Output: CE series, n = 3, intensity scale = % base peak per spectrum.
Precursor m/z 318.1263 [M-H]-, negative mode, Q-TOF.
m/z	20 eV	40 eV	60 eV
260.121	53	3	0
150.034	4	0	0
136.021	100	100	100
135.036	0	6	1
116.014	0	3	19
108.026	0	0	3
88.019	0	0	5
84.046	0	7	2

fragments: 260.121 C14H15FN3O-; 136.021 C7H3FNO-; 116.014 C7H2NO-
formula: C16H18FN3O3
smiles: c1(OCC(=O)NCCCN2CCCC2=O)ccc(C#N)c(F)c1
